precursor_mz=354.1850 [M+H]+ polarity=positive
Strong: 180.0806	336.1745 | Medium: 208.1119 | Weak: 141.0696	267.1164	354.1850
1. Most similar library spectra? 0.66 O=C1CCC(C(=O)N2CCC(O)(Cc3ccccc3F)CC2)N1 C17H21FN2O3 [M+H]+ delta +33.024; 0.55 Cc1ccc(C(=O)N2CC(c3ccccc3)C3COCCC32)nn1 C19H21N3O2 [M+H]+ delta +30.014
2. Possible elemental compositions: C25H23NO (-0.7 ppm), C14H25F6NO2 (-3.5 ppm), C14H25F2N3O5 (+4.2 ppm); 23 CHNOPSFCl formulas within 5 ppm
3. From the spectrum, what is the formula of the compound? C25H23NO
4. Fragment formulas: 336.1745 C25H22N+, 208.1119 C15H14N+, 180.0806 C13H10N+, 141.0696 C11H9+
5. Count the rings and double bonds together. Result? 15
6. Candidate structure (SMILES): OC(c1ccc2ccccc2c1)(c1ccc2ccccc2c1)C1CCCN1
7. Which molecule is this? (R)-DI-2-NAPHTHYLPROLINOL
8. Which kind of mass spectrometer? Orbitrap ID-X
9. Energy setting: stepped or merged NCE 15/20/60
